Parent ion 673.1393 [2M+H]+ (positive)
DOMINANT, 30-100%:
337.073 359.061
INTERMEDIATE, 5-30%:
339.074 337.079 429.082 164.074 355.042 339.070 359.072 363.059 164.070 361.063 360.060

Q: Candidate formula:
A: C16H14ClFN2O3
Q: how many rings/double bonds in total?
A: 10
Q: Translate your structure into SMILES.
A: c1ccc(C(=O)NCc2ccc(OCC(N)=O)cc2)c(Cl)c1F
Q: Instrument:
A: Bruker timsTOF Pro 2
Q: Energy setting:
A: 20 eV
Q: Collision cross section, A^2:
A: 239.5
